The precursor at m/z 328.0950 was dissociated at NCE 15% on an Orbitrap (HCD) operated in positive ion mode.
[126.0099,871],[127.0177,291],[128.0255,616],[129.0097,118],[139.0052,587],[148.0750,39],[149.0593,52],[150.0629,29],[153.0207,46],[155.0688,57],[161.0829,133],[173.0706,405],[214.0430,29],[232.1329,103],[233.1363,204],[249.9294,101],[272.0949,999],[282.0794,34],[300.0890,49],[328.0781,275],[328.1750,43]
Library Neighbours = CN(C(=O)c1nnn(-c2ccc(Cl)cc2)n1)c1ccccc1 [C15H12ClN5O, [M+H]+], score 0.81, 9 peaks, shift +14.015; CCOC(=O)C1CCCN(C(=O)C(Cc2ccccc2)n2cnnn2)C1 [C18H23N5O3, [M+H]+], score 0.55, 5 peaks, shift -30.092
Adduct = [M+H]+
Formula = C16H14ClN5O
Fragments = 148.0750 C9H10NO+
Rdbe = 12
Groups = amide; benzene ring; aryl chloride
Smiles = n1nn(-c2ccc(Cl)cc2)nc1C(=O)Nc1cccc(C)c1C
